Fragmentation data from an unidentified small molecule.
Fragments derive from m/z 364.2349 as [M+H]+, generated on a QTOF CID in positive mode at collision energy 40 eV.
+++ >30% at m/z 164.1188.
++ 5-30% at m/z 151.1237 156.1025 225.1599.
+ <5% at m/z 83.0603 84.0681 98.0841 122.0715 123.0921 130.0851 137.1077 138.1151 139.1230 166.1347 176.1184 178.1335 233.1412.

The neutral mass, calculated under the [M+H]+ assumption, is 364.2349 - 1.0073 = 363.2276 Da.
Candidates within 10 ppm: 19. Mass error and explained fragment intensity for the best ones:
C18H29N5O3 +1.6 ppm, 100%
C12H30N9O2P +4.4 ppm, 99%
C16H28F3N5O +8.3 ppm, 98%
C13H27F2N9O -8.4 ppm, 98%
In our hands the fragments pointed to C18H29N5O3: +1.6 ppm, RDBE 7.
Going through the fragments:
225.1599 C12H21N2O2+, loss of C6H9N3O
164.1188 C9H14N3+, loss of C9H16N2O3
156.1025 C8H14NO2+, loss of C10H16N4O
151.1237 C9H15N2+, loss of C9H15N3O3
138.1151 C8H14N2+, loss of C10H16N3O3
137.1077 C8H13N2+, loss of C10H17N3O3
98.0841 C5H10N2+, loss of C13H20N3O3
Assign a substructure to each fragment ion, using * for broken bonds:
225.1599 *CCCC(*)N1CCN(C(=O)COCC)CC1
156.1025 *CCN(CC*)C(=O)COCC
Correct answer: CCOCC(=O)N1CCN(C2CCCN(c3cc(C)nn3C)C2=O)CC1 with formula C18H29N5O3
